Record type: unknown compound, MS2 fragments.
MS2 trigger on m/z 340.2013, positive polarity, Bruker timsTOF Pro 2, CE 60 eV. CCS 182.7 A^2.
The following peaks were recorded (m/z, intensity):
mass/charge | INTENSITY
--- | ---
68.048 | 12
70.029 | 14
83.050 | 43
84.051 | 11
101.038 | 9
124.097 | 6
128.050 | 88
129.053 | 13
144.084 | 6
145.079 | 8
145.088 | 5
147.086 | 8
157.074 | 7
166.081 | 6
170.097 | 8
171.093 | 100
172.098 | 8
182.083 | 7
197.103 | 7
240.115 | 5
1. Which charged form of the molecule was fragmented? [M+H]+
2. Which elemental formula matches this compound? C20H25N3O2
3. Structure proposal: O1C(C)CC(C(=O)N2CCN(c3ccc4ccccc4n3)CC2)C1C
